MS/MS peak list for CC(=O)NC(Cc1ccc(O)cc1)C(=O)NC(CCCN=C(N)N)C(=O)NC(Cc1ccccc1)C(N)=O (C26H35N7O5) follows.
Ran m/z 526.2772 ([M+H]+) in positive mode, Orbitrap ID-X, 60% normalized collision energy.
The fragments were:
strong (>30%): 70.0649 [C4H8N+] 136.0756 [C8H10NO+]
medium (5-30%): 112.0867 [C5H10N3+] 115.0865 120.0806 [C8H10N+] 178.0865 [C10H12NO2+]
weak (<5%): 71.0489 [C4H7O+] 91.0541 [C7H7+] 95.0602 [C5H7N2+] 97.0758 [C5H9N2+] 119.0490 [C8H7O+] 259.1563 [C14H19N4O+]
